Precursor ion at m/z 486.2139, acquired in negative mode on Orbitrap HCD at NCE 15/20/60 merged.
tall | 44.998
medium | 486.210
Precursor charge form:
[M+HCOO]-
Monoisotopic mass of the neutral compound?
441.2151
Which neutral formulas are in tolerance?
C26H35NOS2 (-0.7 ppm), C25H31NO6 (+1.3 ppm), C15H32FN7O5S (-2.9 ppm), C19H32N5O5P (+3.6 ppm); 52 CHNOPSFCl formulas within 5 ppm
Molecular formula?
C25H31NO6
What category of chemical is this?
Pregnane steroids
Write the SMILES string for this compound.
CC(=O)OCC(=O)C12N=C(C)OC1CC1C3CCC4=CC(=O)C=CC4(C)C3C(O)CC12C
Proposed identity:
Deflazacort
